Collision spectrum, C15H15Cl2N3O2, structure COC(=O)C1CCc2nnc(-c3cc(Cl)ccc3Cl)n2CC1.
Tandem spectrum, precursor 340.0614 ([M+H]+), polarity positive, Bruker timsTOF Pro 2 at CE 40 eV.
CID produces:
high (>30%): 280.0411
mid (5-30%): 171.9721 / 225.9937 / 252.0094 / 264.0096 / 308.0363 / 340.0625
low (<5%): 213.9939 / 240.0097 / 265.0170 / 278.0256
Ion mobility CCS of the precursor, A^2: 175.3
